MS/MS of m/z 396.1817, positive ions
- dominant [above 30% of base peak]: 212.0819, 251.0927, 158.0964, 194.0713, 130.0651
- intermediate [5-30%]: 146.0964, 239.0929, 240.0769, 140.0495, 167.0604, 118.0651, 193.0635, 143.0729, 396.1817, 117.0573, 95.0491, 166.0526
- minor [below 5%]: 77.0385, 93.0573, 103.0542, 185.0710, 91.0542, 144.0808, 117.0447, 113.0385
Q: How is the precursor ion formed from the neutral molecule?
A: [M+H]+
Q: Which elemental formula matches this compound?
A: C24H21N5O
Q: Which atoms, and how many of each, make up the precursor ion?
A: C24H22N5O+
Q: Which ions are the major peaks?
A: 251.0927 C14H11N4O+; 212.0819 C12H10N3O+; 158.0964 C11H12N+
Q: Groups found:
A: amide, pyridine
Q: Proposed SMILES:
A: O=C(c1cc(-c2cnc3[nH]ccc3c2)ccn1)N1CC2(CCC2)C1c1cccnc1
Q: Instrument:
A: Orbitrap ID-X, MSn scans merged into one pseudo-MS2
Q: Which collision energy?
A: merged NCE 20/30/40/60
